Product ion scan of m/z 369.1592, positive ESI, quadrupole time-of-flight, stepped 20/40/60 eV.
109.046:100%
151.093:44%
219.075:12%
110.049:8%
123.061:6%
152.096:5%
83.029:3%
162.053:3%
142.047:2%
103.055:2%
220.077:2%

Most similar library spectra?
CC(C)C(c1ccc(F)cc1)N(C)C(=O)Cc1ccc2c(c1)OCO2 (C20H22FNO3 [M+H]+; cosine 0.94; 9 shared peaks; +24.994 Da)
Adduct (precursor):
[M+H]+
Candidate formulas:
C19H20F4N2O (+2.0 ppm), C23H25ClO2 (-6.5 ppm), C11H21F5N4O4 (+9.9 ppm); 83 CHNOPSFCl formulas within 10 ppm
Predicted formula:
C19H20F4N2O
Major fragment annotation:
219.075 C9H10F3N2O+
Going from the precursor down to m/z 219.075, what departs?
C10H11F
Equivalents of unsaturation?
9
Any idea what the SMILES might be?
CC(C)C(NCC(=O)Nc1ccccc1C(F)(F)F)c1ccc(F)cc1
